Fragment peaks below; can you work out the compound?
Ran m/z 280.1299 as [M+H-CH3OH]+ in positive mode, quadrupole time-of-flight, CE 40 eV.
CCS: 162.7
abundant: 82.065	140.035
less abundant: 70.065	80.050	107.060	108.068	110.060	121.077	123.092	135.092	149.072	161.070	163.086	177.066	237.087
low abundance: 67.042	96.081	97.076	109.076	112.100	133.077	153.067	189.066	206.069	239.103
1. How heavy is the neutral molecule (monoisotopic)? 311.1481
2. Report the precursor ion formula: C13H18N3O4+
3. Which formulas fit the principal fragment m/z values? 140.035 C6H6NO3+; 123.092 C7H11N2+; 82.065 C5H8N+
4. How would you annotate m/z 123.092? C7H11N2+
5. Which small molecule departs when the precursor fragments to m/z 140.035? C7H12N2O
6. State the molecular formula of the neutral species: C14H21N3O5
7. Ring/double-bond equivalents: 6
8. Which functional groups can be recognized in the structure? amide, methoxy, pyrrolidine
9. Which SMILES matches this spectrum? CNC(=O)C1(COC)CCCN1C(=O)c1cc(COC)on1
